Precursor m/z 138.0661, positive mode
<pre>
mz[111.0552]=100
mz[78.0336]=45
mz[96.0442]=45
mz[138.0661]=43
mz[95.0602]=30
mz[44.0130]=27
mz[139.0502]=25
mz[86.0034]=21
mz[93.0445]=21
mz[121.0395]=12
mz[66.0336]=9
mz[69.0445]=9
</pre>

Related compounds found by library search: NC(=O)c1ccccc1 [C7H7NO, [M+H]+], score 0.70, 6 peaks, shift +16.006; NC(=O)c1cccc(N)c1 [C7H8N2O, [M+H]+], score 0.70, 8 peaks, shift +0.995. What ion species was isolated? [M+H]+. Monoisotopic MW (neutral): 137.0589. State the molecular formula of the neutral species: C6H7N3O. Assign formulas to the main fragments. 121.0395 C6H5N2O+; 95.0602 C5H7N2+; 93.0445 C5H5N2+; 78.0336 C5H4N+; 44.0130 CH2NO+. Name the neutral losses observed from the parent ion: H3N (ammonia) to 121.0395, CHNO (isocyanic acid) to 95.0602, CH3NO (formamide (or NH3 + CO)) to 93.0445. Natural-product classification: Alkaloids / Peptide alkaloids / Simple amide alkaloids. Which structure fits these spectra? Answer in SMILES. NC(=O)c1ccc(N)nc1. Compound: 6-aminonicotinamide. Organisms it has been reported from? Escherichia coli. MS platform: Orbitrap ID-X. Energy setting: NCE 45.
